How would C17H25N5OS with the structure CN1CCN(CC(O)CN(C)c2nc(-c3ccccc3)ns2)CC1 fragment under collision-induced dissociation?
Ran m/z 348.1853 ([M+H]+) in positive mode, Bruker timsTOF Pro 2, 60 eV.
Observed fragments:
pic 69.044 / 24.1 [C3H5N2+], pic 70.065 / 100.0 [C4H8N+], pic 83.060 / 33.3 [C4H7N2+], pic 98.084 / 47.1 [C5H10N2+], pic 104.049 / 37.3, pic 113.108 / 41.8 [C6H13N2+], pic 136.022 / 34.7, pic 204.059 / 31.6 [C10H10N3S+]
Collision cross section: 174.5
